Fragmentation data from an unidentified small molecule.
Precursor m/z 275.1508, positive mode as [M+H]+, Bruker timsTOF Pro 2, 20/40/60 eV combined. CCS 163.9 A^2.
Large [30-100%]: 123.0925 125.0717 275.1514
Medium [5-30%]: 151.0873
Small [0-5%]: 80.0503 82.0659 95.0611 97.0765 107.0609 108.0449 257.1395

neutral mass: 274.1430
precursor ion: C14H19N4O2+
fragments: 151.0873 C8H11N2O+; 125.0717 C6H9N2O+; 123.0925 C7H11N2+
formula: C14H18N4O2
rdbe: 8
groups: amide, phenol, pyridine, pyrazole
smiles: Cc1ccc(O)c(NC(=O)C(C)c2c(C)n[nH]c2C)n1
